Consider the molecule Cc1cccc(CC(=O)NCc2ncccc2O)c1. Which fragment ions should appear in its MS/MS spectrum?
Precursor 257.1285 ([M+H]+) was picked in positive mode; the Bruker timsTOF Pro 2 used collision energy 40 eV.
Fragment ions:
77.0392, int 58 "C6H5+"
79.0549, int 49 "C6H7+"
80.0503, int 139 "C5H6N+"
103.0547, int 57 "C8H7+"
105.0706, int 933 "C8H9+"
108.0450, int 999 "C6H6NO+"
125.0717, int 42 "C6H9N2O+"
